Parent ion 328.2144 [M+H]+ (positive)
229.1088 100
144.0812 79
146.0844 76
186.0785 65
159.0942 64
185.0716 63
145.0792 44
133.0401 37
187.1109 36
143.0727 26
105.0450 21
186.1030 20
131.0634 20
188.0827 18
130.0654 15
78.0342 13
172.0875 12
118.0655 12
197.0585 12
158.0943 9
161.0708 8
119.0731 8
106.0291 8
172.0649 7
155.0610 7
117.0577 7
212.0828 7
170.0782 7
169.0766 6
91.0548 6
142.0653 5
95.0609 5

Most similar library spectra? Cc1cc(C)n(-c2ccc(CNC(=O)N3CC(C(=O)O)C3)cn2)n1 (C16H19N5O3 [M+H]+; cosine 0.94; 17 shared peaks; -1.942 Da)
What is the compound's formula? C18H25N5O
PRECURSOR_FORMULA: C18H26N5O+
Identify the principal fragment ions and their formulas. 229.1088 C12H13N4O+, 185.0716 C11H9N2O+, 133.0401 C7H5N2O+
double_bond_equivalents: 9
Write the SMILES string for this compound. Cc1cc(C)n(-c2ccc(CNC(=O)N3CCCCC3C)cn2)n1
MS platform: Bruker timsTOF Pro 2
CE: 60 eV
CCS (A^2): 186.3
